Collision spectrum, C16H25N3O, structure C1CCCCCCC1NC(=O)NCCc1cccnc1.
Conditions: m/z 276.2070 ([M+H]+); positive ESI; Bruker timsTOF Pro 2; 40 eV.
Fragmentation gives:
pk 78.035 0.027
pk 93.058 0.129
pk 106.065 1.000
pk 149.072 0.539
pk 166.098 0.036
Ion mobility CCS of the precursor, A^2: 173.9
